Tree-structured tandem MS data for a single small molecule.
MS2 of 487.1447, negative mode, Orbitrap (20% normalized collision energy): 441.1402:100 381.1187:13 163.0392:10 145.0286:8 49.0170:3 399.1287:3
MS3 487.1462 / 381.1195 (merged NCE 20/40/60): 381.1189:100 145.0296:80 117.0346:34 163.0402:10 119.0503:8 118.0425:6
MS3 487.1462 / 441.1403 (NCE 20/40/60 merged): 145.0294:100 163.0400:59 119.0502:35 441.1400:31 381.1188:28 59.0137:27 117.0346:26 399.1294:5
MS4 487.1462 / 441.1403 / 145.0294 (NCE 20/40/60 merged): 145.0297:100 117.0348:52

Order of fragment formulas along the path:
C21H27O13-, minus C3H6O4 gives C18H21O9-
C21H27O13-, minus CH2O2 gives C20H25O11-, minus C11H20O9 gives C9H5O2-
ADDUCT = [M+HCOO]-
FORMULA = C20H26O11
CLASS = Lipids and lipid-like molecules > Glycerolipids
NP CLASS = Shikimates and Phenylpropanoids; Phenylpropanoids (C6-C3)
SMILES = CC(=O)OCC(COC1OC(CO)C(O)C(O)C1O)OC(=O)C=Cc1ccc(O)cc1
NAME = Regaloside I
